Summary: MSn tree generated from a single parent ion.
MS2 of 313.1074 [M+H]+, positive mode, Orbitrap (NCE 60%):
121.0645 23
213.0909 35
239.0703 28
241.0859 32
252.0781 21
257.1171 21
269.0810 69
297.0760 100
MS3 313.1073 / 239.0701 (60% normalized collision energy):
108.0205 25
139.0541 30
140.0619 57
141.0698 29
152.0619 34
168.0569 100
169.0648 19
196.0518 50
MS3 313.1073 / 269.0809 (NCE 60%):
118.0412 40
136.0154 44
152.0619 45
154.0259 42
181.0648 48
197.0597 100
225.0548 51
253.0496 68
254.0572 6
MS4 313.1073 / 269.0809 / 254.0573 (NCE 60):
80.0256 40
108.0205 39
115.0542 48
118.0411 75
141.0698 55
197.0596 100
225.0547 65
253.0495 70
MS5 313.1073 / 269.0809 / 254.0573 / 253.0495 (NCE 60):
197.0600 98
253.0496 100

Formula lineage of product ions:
C18H17O5+, minus C3H6O2 gives C15H11O3+
C18H17O5+, minus C2H4O gives C16H13O4+, minus CH3 gives C15H10O4+, minus H gives C15H9O4+
{"formula": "C18H16O5", "class": "Isoflavonoids", "np_class": "Shikimates and Phenylpropanoids > Isoflavonoids", "smiles": "COc1ccc(-c2coc3cc(OC)c(OC)cc3c2=O)cc1", "name": "4',6,7-Trimethoxyisoflavone"}
